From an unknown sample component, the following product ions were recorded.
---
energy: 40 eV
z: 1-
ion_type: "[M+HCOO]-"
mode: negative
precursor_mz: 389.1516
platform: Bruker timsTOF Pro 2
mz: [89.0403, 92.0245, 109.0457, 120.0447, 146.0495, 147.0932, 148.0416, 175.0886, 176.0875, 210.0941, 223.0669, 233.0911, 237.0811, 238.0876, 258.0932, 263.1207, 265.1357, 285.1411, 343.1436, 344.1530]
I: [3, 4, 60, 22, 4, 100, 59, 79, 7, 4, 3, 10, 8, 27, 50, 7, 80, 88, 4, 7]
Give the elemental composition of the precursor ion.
C20H22FN2O5-
Fragment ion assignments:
285.1411 C17H18FN2O-; 147.0932 C9H11N2-; 109.0457 C7H6F-
Ion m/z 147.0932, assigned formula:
C9H11N2-
Molecular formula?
C19H21FN2O3
What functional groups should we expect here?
amide, benzene ring, aryl fluoride
Compound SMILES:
CCNC(=O)COc1cccc(CNC(=O)c2cc(C)ccc2F)c1
